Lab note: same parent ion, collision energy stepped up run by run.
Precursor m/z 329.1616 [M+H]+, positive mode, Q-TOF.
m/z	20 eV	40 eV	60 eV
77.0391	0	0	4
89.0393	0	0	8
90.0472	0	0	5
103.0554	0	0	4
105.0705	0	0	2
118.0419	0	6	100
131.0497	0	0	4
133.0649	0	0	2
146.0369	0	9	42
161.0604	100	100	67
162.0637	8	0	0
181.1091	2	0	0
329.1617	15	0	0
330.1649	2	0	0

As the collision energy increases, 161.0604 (C10H9O2+) gives way to 118.0419 (C6H4N3+) as the dominant ion.
FRAGMENTS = 161.0604 C10H9O2+; 118.0419 C6H4N3+
FORMULA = C17H20N4O3
SMILES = COc1ccc2oc(CN3CCOC(c4nncn4C)C3)cc2c1
